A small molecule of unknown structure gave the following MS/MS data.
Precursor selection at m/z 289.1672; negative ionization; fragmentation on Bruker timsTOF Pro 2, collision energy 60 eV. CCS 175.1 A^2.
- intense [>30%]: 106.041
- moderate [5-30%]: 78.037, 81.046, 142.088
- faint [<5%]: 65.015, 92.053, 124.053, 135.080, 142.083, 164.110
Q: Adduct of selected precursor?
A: [M-H]-
Q: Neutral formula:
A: C15H22N4O2
Q: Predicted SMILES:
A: C=CCNC(=O)C1(NC(=O)c2cc(C)n[nH]2)CCCCC1
Q: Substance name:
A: 3-methyl-N-{1-[(prop-2-en-1-yl)carbamoyl]cyclohexyl}-1H-pyrazole-5-carboxamide
